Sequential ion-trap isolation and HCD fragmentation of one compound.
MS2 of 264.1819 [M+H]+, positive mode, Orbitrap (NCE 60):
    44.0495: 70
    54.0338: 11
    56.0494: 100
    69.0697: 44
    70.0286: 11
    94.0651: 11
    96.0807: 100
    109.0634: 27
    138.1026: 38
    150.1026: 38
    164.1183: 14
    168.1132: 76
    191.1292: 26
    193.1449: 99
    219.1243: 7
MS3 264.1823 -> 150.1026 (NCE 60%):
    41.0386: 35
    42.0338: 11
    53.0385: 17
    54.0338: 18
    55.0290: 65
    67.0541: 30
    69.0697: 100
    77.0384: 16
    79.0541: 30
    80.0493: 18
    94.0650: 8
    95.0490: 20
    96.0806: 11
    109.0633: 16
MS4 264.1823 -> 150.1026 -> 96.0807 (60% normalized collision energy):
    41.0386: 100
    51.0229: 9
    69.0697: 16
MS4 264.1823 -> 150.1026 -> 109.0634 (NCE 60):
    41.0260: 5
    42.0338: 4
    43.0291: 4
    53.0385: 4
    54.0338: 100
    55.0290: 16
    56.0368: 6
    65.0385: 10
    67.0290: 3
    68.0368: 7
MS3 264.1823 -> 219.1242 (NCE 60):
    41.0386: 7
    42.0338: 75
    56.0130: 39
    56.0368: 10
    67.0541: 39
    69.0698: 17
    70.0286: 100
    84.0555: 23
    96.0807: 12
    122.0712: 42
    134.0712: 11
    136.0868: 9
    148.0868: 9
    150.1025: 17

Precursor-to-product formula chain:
C13H22N5O+ -(C5H10N2O)-> C8H12N3+ -(C2H2N2)-> C6H10N+
C13H22N5O+ -(C5H10N2O)-> C8H12N3+ -(C3H5)-> C5H7N3+
C13H22N5O+ -(C2H7N)-> C11H15N4O+
{"formula": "C13H21N5O", "smiles": "CCNC(=O)N1CCn2c(nnc2C2CCCC2)C1"}
